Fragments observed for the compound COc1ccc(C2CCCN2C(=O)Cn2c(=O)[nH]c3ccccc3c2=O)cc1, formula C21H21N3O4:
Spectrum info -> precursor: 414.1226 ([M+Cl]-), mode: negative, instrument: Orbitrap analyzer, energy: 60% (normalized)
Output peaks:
157.0401	100
161.0351	11
174.0430	4
201.0299	5
206.0327	4
